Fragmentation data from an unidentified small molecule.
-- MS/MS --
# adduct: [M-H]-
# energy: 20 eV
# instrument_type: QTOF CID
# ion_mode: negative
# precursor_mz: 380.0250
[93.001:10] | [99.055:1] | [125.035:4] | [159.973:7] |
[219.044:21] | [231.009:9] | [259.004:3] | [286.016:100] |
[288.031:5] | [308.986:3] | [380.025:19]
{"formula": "C13H17Cl2N3O4S", "smiles": "CCS(=O)(=O)NCC(=O)N(C)CC(=O)Nc1ccc(Cl)c(Cl)c1"}
